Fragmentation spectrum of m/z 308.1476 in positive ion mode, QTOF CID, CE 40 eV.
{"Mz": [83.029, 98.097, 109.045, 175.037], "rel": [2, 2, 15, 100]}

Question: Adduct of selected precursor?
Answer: [M+H]+
Question: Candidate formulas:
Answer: C14H20F3NO3 (+2.6 ppm), C16H21NO5 (-5.4 ppm), C7H17F4N7O2 (+7.6 ppm), C17H25NS2 (-8.2 ppm), C13H22FNO6 (-9.1 ppm); 27 CHNOPSFCl formulas within 10 ppm
Question: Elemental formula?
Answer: C14H20F3NO3
Question: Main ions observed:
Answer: 175.037 C8H6F3O+
Question: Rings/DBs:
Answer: 4
Question: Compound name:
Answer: 2-[(2-hydroxypropyl)({[3-(trifluoromethoxy)phenyl]methyl})amino]propan-1-ol
Question: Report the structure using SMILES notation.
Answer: CC(O)CN(Cc1cccc(OC(F)(F)F)c1)C(C)CO
